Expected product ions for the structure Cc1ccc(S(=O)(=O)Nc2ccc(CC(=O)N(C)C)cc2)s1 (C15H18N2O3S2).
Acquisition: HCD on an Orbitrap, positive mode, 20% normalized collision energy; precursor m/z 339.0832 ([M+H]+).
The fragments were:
46.065 11 C2H8N+
72.044 8 C3H6NO+
106.065 4 C7H8N+
132.044 10 C8H6NO+
177.102 5 C10H13N2O+
178.110 7 C10H14N2O+
266.030 5 C12H12NO2S2+
339.083 100 C15H19N2O3S2+
